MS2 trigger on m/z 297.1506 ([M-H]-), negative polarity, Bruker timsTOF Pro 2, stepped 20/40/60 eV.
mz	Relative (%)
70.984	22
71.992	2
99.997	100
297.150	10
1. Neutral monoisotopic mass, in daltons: 298.1576
2. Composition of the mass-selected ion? C12H21N6OS-
3. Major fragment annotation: 99.997 C2H2N3S-
4. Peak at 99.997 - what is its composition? C2H2N3S-
5. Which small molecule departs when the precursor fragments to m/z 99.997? C10H19N3O
6. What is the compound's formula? C12H22N6OS
7. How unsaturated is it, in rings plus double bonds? 5
8. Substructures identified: tertiary amine; urea; piperazine
9. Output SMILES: CN1CCN(CCNC(=O)Nc2cnns2)CC1(C)C
